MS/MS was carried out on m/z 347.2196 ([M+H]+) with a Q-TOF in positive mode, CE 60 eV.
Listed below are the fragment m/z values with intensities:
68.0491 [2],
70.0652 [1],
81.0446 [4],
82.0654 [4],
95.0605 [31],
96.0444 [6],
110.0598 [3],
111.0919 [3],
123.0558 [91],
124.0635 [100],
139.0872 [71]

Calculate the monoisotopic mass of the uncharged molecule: 346.2117. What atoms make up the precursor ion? C17H27N6O2+. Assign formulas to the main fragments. 139.0872 C7H11N2O+; 123.0558 C6H7N2O+; 95.0605 C5H7N2+. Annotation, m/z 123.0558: C6H7N2O+. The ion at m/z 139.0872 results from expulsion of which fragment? C10H16N4O. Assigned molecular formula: C17H26N6O2. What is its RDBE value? 8. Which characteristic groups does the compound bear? amide; methoxy; tertiary amine; piperidine; pyrazole. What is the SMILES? O=C(NC)c1ccn(C2CCCN(Cc3c(C)nn(C)c3OC)C2)n1.
